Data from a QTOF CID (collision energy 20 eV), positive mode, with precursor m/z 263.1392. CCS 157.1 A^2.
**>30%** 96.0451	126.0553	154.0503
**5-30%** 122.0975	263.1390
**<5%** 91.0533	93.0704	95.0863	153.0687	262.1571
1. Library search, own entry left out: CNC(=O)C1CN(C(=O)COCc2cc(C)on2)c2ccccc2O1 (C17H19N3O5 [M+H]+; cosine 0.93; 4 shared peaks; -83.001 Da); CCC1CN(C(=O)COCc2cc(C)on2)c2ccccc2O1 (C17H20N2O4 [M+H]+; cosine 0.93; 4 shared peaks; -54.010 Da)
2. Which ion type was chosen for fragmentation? [M+H-NH3]+
3. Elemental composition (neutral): C14H21N3O3
4. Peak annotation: 154.0503 C7H8NO3+; 126.0553 C6H8NO2+; 122.0975 C8H12N+; 96.0451 C5H6NO+; 93.0704 C7H9+
5. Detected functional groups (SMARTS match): amide; primary amine
6. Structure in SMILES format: Cc1cc(COCC(=O)NC2CC(N)C23CCC3)no1
